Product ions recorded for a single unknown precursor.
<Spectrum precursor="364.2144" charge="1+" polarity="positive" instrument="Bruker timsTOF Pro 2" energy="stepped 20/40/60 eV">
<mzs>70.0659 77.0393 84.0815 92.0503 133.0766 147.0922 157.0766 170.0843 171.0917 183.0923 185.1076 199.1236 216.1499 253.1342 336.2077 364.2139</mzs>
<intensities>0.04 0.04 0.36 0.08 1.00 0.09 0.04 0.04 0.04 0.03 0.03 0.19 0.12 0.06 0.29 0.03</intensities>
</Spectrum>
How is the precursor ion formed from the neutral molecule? [M+H]+. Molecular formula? C21H25N5O. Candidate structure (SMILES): C#CCCC1(CCC(=O)N2CCCCC2c2nc3ccccc3n2C)N=N1.
